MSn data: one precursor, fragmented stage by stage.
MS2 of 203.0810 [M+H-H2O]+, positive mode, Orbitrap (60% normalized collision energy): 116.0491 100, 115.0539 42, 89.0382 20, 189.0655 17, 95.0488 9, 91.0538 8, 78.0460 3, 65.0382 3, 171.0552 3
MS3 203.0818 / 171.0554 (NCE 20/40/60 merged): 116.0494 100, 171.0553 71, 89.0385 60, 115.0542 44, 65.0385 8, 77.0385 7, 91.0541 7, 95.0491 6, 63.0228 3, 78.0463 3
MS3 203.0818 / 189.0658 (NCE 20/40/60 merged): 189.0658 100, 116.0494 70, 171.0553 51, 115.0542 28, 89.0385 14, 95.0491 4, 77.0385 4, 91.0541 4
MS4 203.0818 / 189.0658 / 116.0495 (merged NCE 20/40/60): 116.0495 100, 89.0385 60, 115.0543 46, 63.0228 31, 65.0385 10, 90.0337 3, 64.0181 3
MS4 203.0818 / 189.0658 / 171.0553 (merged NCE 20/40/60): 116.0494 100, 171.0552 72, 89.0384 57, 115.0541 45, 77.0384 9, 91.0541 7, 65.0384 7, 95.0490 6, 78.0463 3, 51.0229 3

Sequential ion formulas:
C11H11N2O2+, minus CH4O gives C10H7N2O+
C11H11N2O2+, minus CH2 gives C10H9N2O2+, minus H2O gives C10H7N2O+
Top-ranked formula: C11H12N2O3. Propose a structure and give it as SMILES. O=C(Nc1cccc(C(=O)O)c1)NC1CC1. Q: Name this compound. 3-[(cyclopropylcarbamoyl)amino]benzoic acid.
